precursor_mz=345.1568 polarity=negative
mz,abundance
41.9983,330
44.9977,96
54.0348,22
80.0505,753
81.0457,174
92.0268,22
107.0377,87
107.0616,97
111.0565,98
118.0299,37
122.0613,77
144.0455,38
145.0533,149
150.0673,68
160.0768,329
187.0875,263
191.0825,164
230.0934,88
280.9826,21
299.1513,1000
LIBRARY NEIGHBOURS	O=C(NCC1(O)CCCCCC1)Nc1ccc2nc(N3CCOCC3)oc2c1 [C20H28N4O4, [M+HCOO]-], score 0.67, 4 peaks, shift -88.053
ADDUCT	[M+HCOO]-
NEUTRAL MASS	300.1586
FORMULA	C16H20N4O2
SMILES	COc1cccc(N2CCN(C(=O)c3[nH]ncc3C)CC2)c1
INSTRUMENT	Orbitrap ID-X, MSn scans merged into one pseudo-MS2
COLLISION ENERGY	stepped or merged NCE 15/20/40/60
